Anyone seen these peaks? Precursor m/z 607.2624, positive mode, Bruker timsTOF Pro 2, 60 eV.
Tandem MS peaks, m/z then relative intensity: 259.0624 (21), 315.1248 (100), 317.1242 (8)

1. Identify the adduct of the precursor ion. [2M+Na]+
2. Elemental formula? C14H20N4OS
3. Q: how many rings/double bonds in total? 7
4. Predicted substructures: amide; pyrazole; thiazole
5. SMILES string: Cc1csc(CNC(=O)c2cc(C)n(C(C)(C)C)n2)n1
